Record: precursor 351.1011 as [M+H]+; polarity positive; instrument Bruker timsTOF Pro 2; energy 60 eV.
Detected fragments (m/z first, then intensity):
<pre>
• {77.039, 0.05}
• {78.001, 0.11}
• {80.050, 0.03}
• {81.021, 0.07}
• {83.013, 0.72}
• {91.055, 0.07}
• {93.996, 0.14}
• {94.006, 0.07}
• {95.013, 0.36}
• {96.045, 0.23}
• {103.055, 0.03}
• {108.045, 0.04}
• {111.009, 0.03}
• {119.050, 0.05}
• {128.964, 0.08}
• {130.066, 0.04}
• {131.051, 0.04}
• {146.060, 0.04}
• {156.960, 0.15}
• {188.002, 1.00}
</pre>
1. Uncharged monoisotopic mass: 350.0936
2. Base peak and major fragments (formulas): 188.002 C6H6NO4S+, 156.960 C5HO4S+, 95.013 C5H3O2+, 93.996 CH4NO2S+, 78.001 CH4NOS+
3. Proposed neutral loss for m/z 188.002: C10H13NO
4. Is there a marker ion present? 77.039 = phenyl
5. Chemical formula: C16H18N2O5S
6. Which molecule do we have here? N-[2-(cyclopropylmethoxy)phenyl]-5-(methylsulfamoyl)furan-3-carboxamide
7. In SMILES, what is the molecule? CNS(=O)(=O)c1cc(C(=O)Nc2ccccc2OCC2CC2)co1
